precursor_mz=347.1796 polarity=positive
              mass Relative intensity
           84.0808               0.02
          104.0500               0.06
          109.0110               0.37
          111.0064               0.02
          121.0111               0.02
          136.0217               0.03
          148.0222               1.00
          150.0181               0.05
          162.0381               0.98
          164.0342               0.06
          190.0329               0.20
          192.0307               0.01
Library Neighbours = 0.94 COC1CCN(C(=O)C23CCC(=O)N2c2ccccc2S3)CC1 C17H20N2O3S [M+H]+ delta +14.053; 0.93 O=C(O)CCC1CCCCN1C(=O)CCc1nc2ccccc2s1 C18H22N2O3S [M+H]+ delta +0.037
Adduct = [M+H]+
Neutral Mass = 346.1715
Candidate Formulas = C19H26N2O2S (+2.4 ppm), C18H28ClFO3 (+3.5 ppm), C9H24F2N8O2S (+3.5 ppm), C13H28F2N2O4S (-4.2 ppm), C14H24F2N6S (-8.1 ppm); 56 CHNOPSFCl formulas within 10 ppm
Formula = C19H26N2O2S
Smiles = CC(C)COC1CCN(C(=O)CCc2nc3ccccc3s2)CC1
Instrument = Bruker timsTOF Pro 2
Collision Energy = 60 eV
Ccs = 190.7
